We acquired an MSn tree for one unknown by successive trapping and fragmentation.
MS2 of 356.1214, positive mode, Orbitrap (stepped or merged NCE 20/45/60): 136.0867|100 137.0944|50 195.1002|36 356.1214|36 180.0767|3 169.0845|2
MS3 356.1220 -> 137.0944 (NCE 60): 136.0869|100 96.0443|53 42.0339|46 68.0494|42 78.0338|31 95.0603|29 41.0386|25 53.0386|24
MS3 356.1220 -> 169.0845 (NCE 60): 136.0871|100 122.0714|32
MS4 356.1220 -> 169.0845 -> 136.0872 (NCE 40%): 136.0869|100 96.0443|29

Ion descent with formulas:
C16H17F3N3O3+ -(C9H6F3O3)-> C7H11N3+
C16H17F3N3O3+ -(C9H6F3O)-> C7H11N3O2+ -(HO2)-> C7H10N3+
Determine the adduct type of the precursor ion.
[M+H]+
Which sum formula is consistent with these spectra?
C16H16F3N3O3
Deduced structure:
COC(=O)C1CCc2nnc(COc3cccc(C(F)(F)F)c3)n2C1
